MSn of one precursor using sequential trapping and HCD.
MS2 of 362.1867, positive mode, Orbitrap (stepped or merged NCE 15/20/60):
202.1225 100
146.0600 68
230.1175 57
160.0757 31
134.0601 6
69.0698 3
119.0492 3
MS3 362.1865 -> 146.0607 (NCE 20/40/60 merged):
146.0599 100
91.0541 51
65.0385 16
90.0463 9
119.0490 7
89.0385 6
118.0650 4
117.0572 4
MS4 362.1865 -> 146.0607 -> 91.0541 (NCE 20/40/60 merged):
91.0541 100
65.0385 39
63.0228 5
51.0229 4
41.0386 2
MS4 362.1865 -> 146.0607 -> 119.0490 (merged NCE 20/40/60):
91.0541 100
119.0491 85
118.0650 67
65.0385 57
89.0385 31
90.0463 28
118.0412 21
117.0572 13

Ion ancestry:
C22H24N3O2+ -(C13H16N2O)-> C9H8NO+ -(C2HNO)-> C7H7+
C22H24N3O2+ -(C13H16N2O)-> C9H8NO+ -(CHN)-> C8H7O+
ADDUCT: [M+H]+
FORMULA: C22H23N3O2
CLASS: Carboxylic acids and derivatives
SMILES: CC(C)CC(C(=O)Nc1ccc2[nH]ccc2c1)N1Cc2ccccc2C1=O
